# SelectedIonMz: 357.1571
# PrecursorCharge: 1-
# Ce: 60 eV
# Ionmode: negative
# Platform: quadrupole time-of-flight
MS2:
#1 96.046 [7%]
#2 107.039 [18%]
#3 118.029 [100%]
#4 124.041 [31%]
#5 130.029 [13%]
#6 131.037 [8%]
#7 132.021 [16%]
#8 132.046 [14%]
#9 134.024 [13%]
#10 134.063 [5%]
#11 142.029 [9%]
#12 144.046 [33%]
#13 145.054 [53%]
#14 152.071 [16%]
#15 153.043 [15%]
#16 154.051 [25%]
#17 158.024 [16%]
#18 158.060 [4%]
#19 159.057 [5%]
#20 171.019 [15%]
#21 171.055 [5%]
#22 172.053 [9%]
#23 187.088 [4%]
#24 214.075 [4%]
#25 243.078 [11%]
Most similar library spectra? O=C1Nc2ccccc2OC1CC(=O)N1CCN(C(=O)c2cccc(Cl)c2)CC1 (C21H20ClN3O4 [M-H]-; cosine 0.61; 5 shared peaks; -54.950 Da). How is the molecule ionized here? [M-H]-. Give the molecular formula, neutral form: C18H22N4O4. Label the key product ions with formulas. 153.043 C5H5N4O2-; 145.054 C7H5N4-; 132.021 C6H2N3O-; 124.041 C6H6NO2-; 107.039 C4H3N4-. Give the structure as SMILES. Cc1c(C(=O)N2CCCC2C(=O)O)nnn1-c1ccc(OC(C)C)cc1.
